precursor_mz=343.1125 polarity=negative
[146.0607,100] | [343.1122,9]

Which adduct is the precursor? [M-H]-. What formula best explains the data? C18H20N2O3S. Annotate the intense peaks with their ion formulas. 146.0607 C9H8NO-. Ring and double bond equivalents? 10. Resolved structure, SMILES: C(C)(CNS(=O)(=O)Cc1cccc(C)c1)c1nc2ccccc2o1. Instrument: Bruker timsTOF Pro 2. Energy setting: 20 eV. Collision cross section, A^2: 187.5.
